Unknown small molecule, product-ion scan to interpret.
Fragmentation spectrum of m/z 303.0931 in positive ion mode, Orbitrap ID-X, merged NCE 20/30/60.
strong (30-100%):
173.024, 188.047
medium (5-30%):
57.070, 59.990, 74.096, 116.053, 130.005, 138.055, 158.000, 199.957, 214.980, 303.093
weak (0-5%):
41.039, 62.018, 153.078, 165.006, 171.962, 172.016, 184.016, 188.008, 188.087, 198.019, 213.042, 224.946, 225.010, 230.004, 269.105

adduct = [M+H]+
neutral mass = 302.0856
fragments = 188.047 C8H11ClNO2+, 173.024 C7H8ClNO2+, 57.070 C4H9+
diagnostic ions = 57.070 = butyl cation
formula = C13H19ClN2O2S
groups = methoxy, aniline nitrogen, benzene ring, aryl chloride
smiles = COc1cc(NC(=S)NCC(C)C)c(OC)cc1Cl
